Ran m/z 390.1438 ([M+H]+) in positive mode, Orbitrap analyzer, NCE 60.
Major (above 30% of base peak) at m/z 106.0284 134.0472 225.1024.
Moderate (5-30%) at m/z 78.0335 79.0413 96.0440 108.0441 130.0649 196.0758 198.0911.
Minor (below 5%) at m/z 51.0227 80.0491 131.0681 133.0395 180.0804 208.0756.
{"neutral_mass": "389.1376", "formula": "C22H19N3O4", "rdbe": "15", "groups": "amide; benzene ring; pyridine", "smiles": "O=C(NC(Cc1ccccc1)C(=O)Nc1ccc2c(c1)OCO2)c1cccnc1"}
